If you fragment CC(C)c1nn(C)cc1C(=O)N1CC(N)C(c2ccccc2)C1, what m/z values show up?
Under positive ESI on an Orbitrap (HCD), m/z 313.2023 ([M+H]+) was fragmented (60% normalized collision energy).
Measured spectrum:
> 30 %: [123.0552, 123.0915 [C7H11N2+], 133.0759 [C8H9N2+], 151.0866 [C8H11N2O+]]
5–30 %: [83.0601 [C4H7N2+], 92.0492 [C6H6N+], 95.0601 [C5H7N2+], 106.0649 [C7H8N+]]
